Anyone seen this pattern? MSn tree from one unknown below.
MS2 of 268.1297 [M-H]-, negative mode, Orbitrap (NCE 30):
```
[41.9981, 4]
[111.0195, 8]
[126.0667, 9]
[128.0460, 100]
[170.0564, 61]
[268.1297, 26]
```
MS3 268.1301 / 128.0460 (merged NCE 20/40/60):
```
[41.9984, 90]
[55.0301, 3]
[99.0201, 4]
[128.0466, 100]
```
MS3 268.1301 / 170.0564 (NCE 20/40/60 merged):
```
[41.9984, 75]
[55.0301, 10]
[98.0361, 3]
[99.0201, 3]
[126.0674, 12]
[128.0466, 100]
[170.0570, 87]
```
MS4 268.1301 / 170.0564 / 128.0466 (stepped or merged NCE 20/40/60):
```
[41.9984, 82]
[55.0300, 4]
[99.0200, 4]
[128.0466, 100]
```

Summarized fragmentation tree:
C12H18N3O4-, minus C8H12O2 gives C4H6N3O2-
C12H18N3O4-, minus C6H10O gives C6H8N3O3-, minus C2H2O gives C4H6N3O2-
{"formula": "C12H19N3O4", "smiles": "O=C(CC1(O)CCCCC1)NCCc1nc(=O)o[nH]1"}
